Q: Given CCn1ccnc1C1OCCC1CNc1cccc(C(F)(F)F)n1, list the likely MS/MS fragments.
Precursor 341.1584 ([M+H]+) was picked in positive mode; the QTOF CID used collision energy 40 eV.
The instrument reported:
strong (>30%): 167.1186 [C9H15N2O+]
medium (5-30%): 121.0766 [C7H9N2+] 136.1000 [C8H12N2+] 137.1078 [C8H13N2+] 149.1080 155.0420 [C7H5F2N2+] 175.0485 [C7H6F3N2+] 179.1188 [C10H15N2O+]
weak (<5%): 109.0763 [C6H9N2+] 148.0997 [C9H12N2+]
CCS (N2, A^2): 168.6
